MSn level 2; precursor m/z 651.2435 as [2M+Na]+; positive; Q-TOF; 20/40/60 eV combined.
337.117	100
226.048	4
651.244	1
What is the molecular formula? C17H18N2O4. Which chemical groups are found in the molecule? carboxylic acid, amide, methoxy, benzene ring, pyridine, piperidine. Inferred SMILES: N1(C(=O)c2ccc3cc(OC)ccc3n2)CCCC(C(=O)O)C1.
